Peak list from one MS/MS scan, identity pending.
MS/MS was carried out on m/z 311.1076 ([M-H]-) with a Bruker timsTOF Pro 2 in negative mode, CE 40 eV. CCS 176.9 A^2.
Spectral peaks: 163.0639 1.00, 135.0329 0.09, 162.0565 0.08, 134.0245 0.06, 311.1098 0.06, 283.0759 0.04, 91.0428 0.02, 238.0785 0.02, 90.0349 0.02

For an [M-H]- ion, the uncharged species has mass 311.1076 + 1.0073 = 312.1149 Da.
Taking C14H20N2O4S from the 50 candidates at 10 ppm (+1.6 ppm error, RDBE 6).
Breaking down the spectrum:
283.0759 C12H15N2O4S-, loss of ethylene (C2H4)
163.0639 C9H9NO2-, loss of C5H10NO2S
162.0565 C9H8NO2-, loss of C5H11NO2S
135.0329 C7H5NO2-, loss of C7H14NO2S
134.0245 C7H4NO2-, loss of C7H15NO2S
Here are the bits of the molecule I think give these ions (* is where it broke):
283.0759 *OC(=O)c1ccc(NS(=O)(=O)N2CCCCC2)cc1
163.0639 *Nc1ccc(C(=O)OCC)cc1
162.0565 *Nc1ccc(C(=O)OCC)cc1
135.0329 *Nc1ccc(C(=O)O*)cc1
Confirmed: CCOC(=O)c1ccc(NS(=O)(=O)N2CCCCC2)cc1 (C14H20N2O4S).
